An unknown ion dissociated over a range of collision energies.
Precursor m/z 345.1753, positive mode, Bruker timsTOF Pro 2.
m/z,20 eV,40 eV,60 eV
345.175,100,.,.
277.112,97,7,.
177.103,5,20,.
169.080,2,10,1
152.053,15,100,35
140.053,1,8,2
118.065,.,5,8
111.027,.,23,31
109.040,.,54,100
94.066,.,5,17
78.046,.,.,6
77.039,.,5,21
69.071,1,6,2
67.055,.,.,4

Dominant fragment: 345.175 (C18H25N4OS+) at low energy, 109.040 (C5H5N2O+) at high energy.
Which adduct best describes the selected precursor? [M+H]+. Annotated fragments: 277.112 C13H17N4OS+; 177.103 C10H13N2O+; 169.080 C8H13N2S+; 152.053 C8H10NS+; 111.027 C6H7S+; 109.040 C5H5N2O+; 94.066 C6H8N+. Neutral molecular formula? C18H24N4OS. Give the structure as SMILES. Cc1nc(C2CCCN2C(=O)c2cc(C)n(C(C)C3CC3)n2)cs1. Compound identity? 4-{1-[1-(1-cyclopropylethyl)-5-methyl-1H-pyrazole-3-carbonyl]pyrrolidin-2-yl}-2-methyl-1,3-thiazole.
